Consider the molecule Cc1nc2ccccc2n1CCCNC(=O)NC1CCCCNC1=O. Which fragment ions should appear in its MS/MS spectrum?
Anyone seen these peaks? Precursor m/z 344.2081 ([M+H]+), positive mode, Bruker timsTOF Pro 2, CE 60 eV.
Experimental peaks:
73.0396	46	C2H5N2O+
82.0652	62	C5H8N+
84.0809	999	C5H10N+
92.0491	68	C6H6N+
94.0648	44	C6H8N+
101.0712	308	C4H9N2O+
110.0604	74	C6H8NO+
111.0922	119	C6H11N2+
127.0867	84	C6H11N2O+
132.0685	37	C8H8N2+
133.0765	358	C8H9N2+
139.0871	547	C7H11N2O+
145.0770	34	C9H9N2+
155.0824	285	C7H11N2O2+
167.1187	135	C9H15N2O+
216.1142	154	C12H14N3O+
Collision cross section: 175.3
